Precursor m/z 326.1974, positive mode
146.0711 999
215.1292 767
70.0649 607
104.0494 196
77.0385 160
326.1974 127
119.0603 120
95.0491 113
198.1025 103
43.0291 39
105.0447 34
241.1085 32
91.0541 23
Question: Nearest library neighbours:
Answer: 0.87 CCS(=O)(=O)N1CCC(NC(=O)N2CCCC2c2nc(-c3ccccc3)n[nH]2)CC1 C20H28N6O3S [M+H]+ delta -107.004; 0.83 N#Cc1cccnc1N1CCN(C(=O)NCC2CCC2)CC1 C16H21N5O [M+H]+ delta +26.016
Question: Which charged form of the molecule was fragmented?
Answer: [M+H]+
Question: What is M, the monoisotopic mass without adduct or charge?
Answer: 325.1903
Question: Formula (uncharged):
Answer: C18H23N5O
Question: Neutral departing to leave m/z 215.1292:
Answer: C6H9NO
Question: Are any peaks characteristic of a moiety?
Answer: 77.0385 = phenyl; 70.0649 = pyrrolinium (proline/pyrrolidine immonium)
Question: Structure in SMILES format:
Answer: O=C(NC1CCCC1)N1CCCC1c1nc(-c2ccccc2)n[nH]1
Question: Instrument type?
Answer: Orbitrap ID-X, MSn scans merged into one pseudo-MS2
Question: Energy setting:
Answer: merged NCE 15/20/30/40/60
